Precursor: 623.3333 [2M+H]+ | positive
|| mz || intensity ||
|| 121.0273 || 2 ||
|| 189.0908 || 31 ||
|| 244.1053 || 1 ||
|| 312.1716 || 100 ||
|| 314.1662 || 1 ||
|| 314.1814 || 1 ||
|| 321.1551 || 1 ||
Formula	C18H21N3O2
Fragments	312.1716 C18H22N3O2+; 189.0908 C12H13O2+
Smiles	O=C(c1cccc(OC2CCCC2)c1)N1CCc2[nH]ncc2C1
Instrument	Bruker timsTOF Pro 2
Collision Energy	40 eV
Ccs	249.3
